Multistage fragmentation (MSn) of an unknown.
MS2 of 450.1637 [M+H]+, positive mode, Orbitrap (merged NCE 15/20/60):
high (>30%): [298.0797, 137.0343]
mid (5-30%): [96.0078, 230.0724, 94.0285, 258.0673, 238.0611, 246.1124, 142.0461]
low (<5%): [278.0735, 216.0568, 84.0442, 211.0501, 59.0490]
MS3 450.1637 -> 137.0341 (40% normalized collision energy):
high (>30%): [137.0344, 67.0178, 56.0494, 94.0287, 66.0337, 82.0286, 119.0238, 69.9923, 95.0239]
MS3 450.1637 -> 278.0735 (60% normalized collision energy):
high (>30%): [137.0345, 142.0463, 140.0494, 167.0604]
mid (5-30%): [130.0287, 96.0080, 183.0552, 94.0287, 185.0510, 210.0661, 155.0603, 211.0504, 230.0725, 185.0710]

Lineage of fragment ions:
C22H23F3N3O4+ -(C16H18F3NO2)-> C6H5N2O2+
C22H23F3N3O4+ -(C9H13FO2)-> C13H10F2N3O2+
Question: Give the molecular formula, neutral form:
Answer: C22H22F3N3O4
Question: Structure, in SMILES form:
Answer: COCCOc1ccc(C2NC(=O)NC(C)=C2C(=O)Nc2ccccc2C(F)(F)F)cc1
